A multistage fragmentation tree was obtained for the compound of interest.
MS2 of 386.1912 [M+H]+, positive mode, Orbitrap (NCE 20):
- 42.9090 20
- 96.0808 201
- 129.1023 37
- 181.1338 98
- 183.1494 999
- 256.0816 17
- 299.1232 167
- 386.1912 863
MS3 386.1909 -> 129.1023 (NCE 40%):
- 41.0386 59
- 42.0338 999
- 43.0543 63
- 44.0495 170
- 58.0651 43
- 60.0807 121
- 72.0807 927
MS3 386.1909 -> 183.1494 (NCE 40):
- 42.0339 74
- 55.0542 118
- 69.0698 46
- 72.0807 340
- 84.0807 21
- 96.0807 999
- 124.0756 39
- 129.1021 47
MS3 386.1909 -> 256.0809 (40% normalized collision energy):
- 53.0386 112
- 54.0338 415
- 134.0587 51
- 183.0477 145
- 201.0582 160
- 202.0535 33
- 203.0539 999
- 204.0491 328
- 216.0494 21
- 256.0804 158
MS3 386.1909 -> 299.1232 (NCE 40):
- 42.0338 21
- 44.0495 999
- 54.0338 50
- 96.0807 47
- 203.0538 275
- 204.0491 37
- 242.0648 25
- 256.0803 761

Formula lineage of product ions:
C16H23F3N7O+ -(C10H10F3N5)-> C6H13N2O+
C16H23F3N7O+ -(C6H4F3N5)-> C10H19N2O+
C16H23F3N7O+ -(C6H14N2O)-> C10H9F3N5+
C16H23F3N7O+ -(C4H9NO)-> C12H14F3N6+
What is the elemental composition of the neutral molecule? C16H22F3N7O
Annotation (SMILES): n12ncnc1nc(C(F)(F)F)cc2NC1CCN(CC(=O)NCCC)CC1
